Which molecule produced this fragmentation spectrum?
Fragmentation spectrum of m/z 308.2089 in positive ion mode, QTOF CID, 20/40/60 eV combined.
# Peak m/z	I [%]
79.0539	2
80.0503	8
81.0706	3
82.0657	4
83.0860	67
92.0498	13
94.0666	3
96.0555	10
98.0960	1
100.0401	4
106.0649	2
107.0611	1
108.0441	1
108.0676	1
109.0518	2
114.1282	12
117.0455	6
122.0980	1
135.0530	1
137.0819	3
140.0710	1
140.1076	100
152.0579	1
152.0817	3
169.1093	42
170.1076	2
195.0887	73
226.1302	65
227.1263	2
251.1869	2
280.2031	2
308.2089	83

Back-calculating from [M+H]+, 308.2089 - 1.0073 yields a neutral mass of 307.2016 Da.
The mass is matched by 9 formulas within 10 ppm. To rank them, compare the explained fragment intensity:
C15H25N5O2 +2.6 ppm, 98%
C13H30N3O3P -2.8 ppm, 55%
C10H26ClN9 +5.4 ppm, 53%
Highest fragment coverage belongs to C15H25N5O2, which deviates by +2.6 ppm and has RDBE 6.
Diagnostic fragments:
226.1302 C9H16N5O2+, loss of C6H10
195.0887 C8H11N4O2+, loss of C7H15N
169.1093 C7H13N4O+, loss of C8H13NO
140.1076 C8H14NO+, loss of C7H12N4O
114.1282 C7H16N+, loss of C8H10N4O2
96.0555 C4H6N3+, loss of C11H20N2O2
92.0498 C6H6N+, loss of C9H20N4O2
83.0860 C6H11+, loss of C9H15N5O2
80.0503 C5H6N+, loss of C10H20N4O2
For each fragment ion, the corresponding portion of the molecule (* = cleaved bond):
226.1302 *N(C)C(=O)N1CC(OC)C(c2c[nH]nn2)C1
195.0887 *C(=O)N1CC(OC)C(c2c[nH]nn2)C1
169.1093 *N1CC(OC)C(c2c[nH]nn2)C1
140.1076 *C(=O)N(C)C1CCCCC1
Candidate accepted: COC1CN(C(=O)N(C)C2CCCCC2)CC1c1c[nH]nn1, C15H25N5O2.
